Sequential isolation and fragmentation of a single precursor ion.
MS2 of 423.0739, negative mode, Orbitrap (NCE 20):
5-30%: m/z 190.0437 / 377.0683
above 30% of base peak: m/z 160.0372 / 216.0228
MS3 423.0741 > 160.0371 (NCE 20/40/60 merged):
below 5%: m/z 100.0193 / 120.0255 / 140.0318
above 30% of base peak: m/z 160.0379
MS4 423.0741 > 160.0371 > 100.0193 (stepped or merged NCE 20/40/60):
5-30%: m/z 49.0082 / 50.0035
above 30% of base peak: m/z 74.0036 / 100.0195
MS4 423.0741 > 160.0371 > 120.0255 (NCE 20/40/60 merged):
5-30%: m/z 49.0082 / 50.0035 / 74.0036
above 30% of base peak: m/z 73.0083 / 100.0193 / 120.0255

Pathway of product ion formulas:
C18H14F3N4O3S- -(C11H9N3O3S)-> C7H5F3N- -(F3H3)-> C7H2N-
C18H14F3N4O3S- -(C11H9N3O3S)-> C7H5F3N- -(F2H2)-> C7H3FN-
Precursor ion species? [M+HCOO]-. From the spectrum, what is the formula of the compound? C17H13F3N4OS. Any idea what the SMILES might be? O=C(NCc1nccnc1-c1ccsc1)Nc1ccc(C(F)(F)F)cc1.
